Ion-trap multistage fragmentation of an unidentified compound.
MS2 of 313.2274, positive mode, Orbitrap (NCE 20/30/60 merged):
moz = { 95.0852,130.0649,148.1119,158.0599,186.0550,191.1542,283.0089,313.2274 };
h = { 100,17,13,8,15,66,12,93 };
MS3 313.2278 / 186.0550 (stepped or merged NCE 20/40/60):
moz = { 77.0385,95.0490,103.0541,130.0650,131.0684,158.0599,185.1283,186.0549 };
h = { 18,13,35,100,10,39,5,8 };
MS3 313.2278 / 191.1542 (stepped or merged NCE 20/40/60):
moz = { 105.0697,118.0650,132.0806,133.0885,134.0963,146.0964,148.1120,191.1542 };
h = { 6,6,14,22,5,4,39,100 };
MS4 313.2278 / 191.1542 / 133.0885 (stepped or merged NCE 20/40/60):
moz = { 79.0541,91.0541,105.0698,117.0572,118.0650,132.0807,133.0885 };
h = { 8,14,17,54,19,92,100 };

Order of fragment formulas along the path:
C20H29N2O+, minus C8H10O gives C12H19N2+, minus C3H8N gives C9H11N+
ADDUCT: [M+H]+
FORMULA: C20H28N2O
SMILES: Cc1cccc(N2CCN(C(=O)C3CC4CCC3C4)CC2)c1C
